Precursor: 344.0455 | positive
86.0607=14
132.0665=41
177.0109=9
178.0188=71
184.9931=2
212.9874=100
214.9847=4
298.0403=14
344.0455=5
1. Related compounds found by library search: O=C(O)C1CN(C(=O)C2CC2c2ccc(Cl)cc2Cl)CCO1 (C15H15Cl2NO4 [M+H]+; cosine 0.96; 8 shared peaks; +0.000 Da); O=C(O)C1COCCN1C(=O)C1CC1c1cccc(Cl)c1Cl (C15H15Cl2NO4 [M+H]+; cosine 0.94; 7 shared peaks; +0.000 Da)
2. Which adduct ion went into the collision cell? [M+H]+
3. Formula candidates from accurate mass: C9H12F2N3O7P (+0.4 ppm), C8H14ClF4N3O3S (+0.5 ppm), C15H15Cl2NO4 (+1.2 ppm), C13H12Cl2FN5O (-6.0 ppm), C20H4F3N3 (+7.3 ppm); 112 CHNOPSFCl formulas within 10 ppm
4. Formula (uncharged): C15H15Cl2NO4
5. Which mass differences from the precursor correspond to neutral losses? CH2O2 (formic acid (or H2O + CO)) to 298.0403
6. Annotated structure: O=C(O)C1COCCN1C(=O)C1CC1c1ccc(Cl)c(Cl)c1
7. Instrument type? Bruker timsTOF Pro 2
8. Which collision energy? 20 eV
9. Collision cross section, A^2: 179.4
